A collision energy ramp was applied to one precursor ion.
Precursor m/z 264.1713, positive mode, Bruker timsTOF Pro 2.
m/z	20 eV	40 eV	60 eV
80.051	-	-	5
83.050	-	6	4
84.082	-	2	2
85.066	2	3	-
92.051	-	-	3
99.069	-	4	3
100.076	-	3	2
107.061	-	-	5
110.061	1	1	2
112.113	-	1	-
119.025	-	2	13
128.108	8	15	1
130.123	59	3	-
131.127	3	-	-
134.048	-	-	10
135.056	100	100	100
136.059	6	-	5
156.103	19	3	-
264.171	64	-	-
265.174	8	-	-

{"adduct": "[M+H]+", "fragments": "156.103 C8H14NO2+, 135.056 C7H7N2O+, 130.123 C7H16NO+, 128.108 C7H14NO+, 119.025 C6H3N2O+", "formula": "C14H21N3O2", "smiles": "n1ccc(NC(=O)N(CC)CC2CCCO2)cc1C"}
